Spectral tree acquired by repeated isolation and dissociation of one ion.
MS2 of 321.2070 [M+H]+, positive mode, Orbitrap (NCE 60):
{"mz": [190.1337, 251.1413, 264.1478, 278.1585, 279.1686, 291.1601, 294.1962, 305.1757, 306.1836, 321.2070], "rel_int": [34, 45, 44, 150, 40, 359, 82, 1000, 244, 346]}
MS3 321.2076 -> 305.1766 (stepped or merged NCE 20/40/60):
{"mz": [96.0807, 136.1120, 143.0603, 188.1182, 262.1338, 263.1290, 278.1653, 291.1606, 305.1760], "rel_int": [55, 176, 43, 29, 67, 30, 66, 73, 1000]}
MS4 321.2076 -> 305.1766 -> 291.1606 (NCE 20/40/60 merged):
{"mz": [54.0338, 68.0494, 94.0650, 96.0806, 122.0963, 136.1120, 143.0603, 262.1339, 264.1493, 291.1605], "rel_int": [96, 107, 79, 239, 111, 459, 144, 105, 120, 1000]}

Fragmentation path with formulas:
C20H25N4+ -(CH4)-> C19H21N4+ -(CH2)-> C18H19N4+
Formula: C20H24N4
Smiles: CC(C)(C)c1cc(N2CCCC2)n2ncc(-c3ccccc3)c2n1
